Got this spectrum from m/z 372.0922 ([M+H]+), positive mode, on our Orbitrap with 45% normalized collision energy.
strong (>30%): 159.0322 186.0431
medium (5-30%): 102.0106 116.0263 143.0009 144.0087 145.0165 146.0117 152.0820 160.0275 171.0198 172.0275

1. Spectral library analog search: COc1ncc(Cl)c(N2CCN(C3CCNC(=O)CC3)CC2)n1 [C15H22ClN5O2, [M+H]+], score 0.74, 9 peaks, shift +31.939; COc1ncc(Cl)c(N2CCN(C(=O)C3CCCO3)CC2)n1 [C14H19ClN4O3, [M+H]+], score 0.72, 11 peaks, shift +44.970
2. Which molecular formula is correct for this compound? C16H16ClF2N3O3
3. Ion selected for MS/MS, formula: C16H17ClF2N3O3+
4. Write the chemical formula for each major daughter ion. 186.0431 C7H9ClN3O+; 172.0275 C6H7ClN3O+; 152.0820 C7H10N3O+; 145.0165 C5H6ClN2O+; 143.0009 C5H4ClN2O+
5. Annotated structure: COc1ncc(Cl)c(N2CCOC(c3ccc(OC(F)F)cc3)C2)n1
